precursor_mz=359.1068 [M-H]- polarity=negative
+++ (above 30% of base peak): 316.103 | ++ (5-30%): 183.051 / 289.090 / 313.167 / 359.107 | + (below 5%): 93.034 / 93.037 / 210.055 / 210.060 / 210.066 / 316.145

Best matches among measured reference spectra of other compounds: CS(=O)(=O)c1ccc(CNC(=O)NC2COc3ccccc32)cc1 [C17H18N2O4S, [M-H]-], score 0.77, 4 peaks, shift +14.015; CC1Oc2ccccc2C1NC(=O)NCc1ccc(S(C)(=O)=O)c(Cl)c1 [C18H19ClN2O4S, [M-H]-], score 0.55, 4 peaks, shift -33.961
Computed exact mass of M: 360.1144
Neutral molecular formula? C18H20N2O4S
Assigned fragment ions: 316.103 C17H18NO3S-, 210.060 C10H12NO2S-, 183.051 C9H11O2S-
Identify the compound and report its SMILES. CCS(=O)(=O)c1ccc(CNC(=O)NC2COc3ccccc32)cc1
Instrument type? Bruker timsTOF Pro 2
Which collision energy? 20 eV
CCS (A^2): 180.0
